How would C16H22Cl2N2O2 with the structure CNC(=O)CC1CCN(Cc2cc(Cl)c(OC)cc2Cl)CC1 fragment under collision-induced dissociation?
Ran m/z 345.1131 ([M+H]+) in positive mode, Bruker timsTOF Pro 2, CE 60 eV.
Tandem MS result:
FAINT [below 5%]	84.984, 145.969 [C6H4Cl2+]
MODERATE [5-30%]	74.015, 125.016 [C7H6Cl+]
INTENSE [above 30% of base peak]	75.023, 111.000 [C6H4Cl+], 138.995 [C7H4ClO+], 188.987 [C8H7Cl2O+]
Collision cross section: 178.0
